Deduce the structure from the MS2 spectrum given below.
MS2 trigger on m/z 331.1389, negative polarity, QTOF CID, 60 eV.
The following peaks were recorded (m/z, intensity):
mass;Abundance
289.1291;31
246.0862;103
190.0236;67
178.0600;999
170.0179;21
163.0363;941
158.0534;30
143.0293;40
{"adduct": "[M-H]-", "formula": "C14H19F3N4O2", "smiles": "CC(=O)N1CCC(C)(C(=O)Nc2c(C)c(C(F)(F)F)nn2C)C1"}
